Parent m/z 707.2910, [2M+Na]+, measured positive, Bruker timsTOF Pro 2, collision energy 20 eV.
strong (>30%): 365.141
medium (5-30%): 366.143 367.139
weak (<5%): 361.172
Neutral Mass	342.1514
Formula	C18H22N4OS
Fragments	365.141 C18H22N4NaOS+
